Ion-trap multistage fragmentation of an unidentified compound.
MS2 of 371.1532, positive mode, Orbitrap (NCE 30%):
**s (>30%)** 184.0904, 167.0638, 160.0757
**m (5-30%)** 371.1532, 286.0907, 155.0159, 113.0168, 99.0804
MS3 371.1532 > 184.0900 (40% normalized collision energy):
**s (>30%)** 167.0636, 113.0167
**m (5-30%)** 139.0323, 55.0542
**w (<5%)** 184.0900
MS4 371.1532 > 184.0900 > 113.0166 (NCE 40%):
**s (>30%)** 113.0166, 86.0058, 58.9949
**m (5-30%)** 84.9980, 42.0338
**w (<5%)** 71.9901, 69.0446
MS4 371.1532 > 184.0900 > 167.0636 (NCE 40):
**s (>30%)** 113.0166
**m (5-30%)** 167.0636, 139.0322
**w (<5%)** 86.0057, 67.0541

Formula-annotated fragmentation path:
C19H23N4O2S+ -(C11H9NO2)-> C8H14N3S+ -(C4H9N)-> C4H5N2S+
C19H23N4O2S+ -(C11H9NO2)-> C8H14N3S+ -(H3N)-> C8H11N2S+
Ion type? [M+H]+. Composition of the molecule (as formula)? C19H22N4O2S. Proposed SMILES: COc1ccc2[nH]cc(CC(=O)NC3CCN(c4nccs4)CC3)c2c1. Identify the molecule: 2-(5-methoxy-1H-indol-3-yl)-N-[1-(1,3-thiazol-2-yl)piperidin-4-yl]acetamide.
